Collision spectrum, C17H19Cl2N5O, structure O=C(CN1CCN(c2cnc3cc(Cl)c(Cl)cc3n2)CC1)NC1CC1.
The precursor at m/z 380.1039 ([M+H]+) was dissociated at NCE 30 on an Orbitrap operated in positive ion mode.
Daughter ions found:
data = {82.065: (16, "C5H8N+"), 84.081: (3, "C5H10N+"), 141.102: (3, "C7H13N2O+"), 240.009: (77, "C10H8Cl2N3+"), 266.025: (19, "C12H10Cl2N3+"), 269.036: (4, "C11H11Cl2N4+"), 295.051: (100, "C13H13Cl2N4+"), 380.104: (4, "C17H20Cl2N5O+")}
